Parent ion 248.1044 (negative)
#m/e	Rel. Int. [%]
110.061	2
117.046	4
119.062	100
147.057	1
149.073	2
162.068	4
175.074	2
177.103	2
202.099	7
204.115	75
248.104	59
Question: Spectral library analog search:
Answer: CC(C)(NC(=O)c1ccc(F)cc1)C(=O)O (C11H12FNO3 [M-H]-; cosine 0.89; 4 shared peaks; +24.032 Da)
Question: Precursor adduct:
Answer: [M-H]-
Question: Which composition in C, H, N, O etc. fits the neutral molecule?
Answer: C12H15N3O3
Question: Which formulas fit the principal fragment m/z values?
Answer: 204.115 C11H14N3O-, 202.099 C11H12N3O-, 119.062 C7H7N2-
Question: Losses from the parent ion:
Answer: CO2 (carbon dioxide) to 204.115, CH2O2 (formic acid (or H2O + CO)) to 202.099
Question: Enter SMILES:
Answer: CCC(NC(=O)c1cncnc1C1CC1)C(=O)O
Question: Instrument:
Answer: Bruker timsTOF Pro 2
Question: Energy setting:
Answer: 20 eV
Question: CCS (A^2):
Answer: 159.1
